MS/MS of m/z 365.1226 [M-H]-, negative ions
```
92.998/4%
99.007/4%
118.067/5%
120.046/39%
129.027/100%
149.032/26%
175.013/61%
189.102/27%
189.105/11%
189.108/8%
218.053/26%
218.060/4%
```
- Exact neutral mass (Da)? 366.1304
- Molecular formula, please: C17H17F3N4O2
- Compound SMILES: O=C(Cn1ccc(C(F)(F)F)n1)N1CCN(C(=O)c2ccccc2)CC1
- Name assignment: 1-(4-benzoylpiperazin-1-yl)-2-[3-(trifluoromethyl)-1H-pyrazol-1-yl]ethan-1-one
- Instrument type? Bruker timsTOF Pro 2
- CE: 40 eV
- CCS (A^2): 189.9
